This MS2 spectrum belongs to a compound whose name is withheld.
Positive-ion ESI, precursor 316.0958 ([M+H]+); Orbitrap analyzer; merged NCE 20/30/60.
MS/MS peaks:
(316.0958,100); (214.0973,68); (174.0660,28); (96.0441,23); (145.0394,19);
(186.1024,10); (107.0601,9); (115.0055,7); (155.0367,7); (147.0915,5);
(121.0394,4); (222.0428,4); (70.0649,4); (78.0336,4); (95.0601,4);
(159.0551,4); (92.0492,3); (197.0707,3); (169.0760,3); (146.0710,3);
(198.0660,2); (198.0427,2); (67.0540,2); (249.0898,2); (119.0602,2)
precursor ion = C15H15ClN5O+
formula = C15H14ClN5O
smiles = O=c1cc(N2CC(Cn3cc(Cl)cn3)C2)nc2ccccn12
